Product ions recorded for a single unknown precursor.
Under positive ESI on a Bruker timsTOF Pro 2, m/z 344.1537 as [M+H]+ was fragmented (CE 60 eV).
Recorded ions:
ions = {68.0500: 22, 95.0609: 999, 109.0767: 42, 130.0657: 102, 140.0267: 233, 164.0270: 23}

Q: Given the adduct [M+H]+, what is the neutral mass? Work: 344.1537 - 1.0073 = 343.1464 Da.
47 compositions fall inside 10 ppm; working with C19H22ClN3O (+3.7 ppm; RDBE 10).
The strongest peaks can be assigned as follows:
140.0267 C7H7ClN+, loss of C12H16N2O
130.0657 C9H8N+, loss of C10H15ClN2O
109.0767 C6H9N2+, loss of C13H14ClNO
95.0609 C5H7N2+, loss of C14H16ClNO
Solution: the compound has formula C19H22ClN3O and SMILES Cn1cc(CCC(=O)N2CC3(CCCC3)c3cccc(Cl)c32)cn1.
